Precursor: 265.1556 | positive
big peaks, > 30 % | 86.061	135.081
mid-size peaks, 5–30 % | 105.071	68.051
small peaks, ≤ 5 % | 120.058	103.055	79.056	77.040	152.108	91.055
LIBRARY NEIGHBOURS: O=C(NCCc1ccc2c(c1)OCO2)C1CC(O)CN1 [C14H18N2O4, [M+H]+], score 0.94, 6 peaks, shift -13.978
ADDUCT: [M+H]+
NEUTRAL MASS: 264.1474
FORMULA: C14H20N2O3
FRAGMENTS: 135.081 C9H11O+, 120.058 C8H8O+, 105.071 C8H9+, 103.055 C8H7+, 86.061 C4H8NO+, 79.056 C6H7+, 77.040 C6H5+, 68.051 C4H6N+
SMILES: COc1cccc(CCNC(=O)C2CC(O)CN2)c1
INSTRUMENT: Bruker timsTOF Pro 2
COLLISION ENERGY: 40 eV
